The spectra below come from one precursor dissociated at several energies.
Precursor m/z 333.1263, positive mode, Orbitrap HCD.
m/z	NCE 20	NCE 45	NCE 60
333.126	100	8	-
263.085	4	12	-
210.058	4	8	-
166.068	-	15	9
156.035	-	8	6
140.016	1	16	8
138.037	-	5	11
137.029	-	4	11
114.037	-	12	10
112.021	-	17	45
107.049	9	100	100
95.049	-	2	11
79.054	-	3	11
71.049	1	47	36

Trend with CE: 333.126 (C17H21N2O3S+) dominant early, 107.049 (C7H7O+) dominant late.
ADDUCT: [M+H]+
FRAGMENTS: 263.085 C13H15N2O2S+, 166.068 C9H12NS+, 140.016 C6H6NOS+, 138.037 C7H8NS+, 137.029 C7H7NS+, 114.037 C5H8NS+, 112.021 C5H6NS+, 107.049 C7H7O+
FORMULA: C17H20N2O3S
SMILES: Cc1nc(C2CCCOC2)sc1C(=O)NCc1cccc(O)c1
